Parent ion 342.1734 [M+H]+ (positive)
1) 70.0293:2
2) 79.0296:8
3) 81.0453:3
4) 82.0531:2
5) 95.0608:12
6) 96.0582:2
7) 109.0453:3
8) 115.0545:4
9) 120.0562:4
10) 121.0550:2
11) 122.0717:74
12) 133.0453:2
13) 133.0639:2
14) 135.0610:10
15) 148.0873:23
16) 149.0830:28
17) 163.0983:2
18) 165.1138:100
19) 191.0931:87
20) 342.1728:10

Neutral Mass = 341.1652
Formula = C18H20FN5O
Precursor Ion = C18H21FN5O+
Fragments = 191.0931 C9H11N4O+, 165.1138 C8H13N4+, 148.0873 C8H10N3+, 122.0717 C6H8N3+, 95.0608 C5H7N2+
Groups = urea; benzene ring; piperazine; aryl fluoride
Smiles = O=C(NC1CC1c1ccc(F)cc1)N1CCN(c2cnccn2)CC1
Instrument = Bruker timsTOF Pro 2
Collision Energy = stepped 20/40/60 eV
Ccs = 173.5
